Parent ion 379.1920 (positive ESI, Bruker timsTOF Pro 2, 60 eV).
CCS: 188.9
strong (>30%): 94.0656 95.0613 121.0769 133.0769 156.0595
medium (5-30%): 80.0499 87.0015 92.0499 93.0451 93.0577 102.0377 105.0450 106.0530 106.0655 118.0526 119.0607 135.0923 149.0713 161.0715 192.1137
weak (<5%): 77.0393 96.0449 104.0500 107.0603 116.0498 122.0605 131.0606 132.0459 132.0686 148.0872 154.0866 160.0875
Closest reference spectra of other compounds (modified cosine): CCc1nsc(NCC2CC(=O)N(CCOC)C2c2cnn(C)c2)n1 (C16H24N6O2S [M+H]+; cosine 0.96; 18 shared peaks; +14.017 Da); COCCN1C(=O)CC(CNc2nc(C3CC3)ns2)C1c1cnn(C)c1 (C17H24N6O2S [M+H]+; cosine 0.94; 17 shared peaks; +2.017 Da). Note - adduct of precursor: [M+H]+. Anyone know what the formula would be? C17H26N6O2S. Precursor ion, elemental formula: C17H27N6O2S+. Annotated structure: COCCN1C(=O)CC(CNc2nc(C(C)C)ns2)C1c1cnn(C)c1.
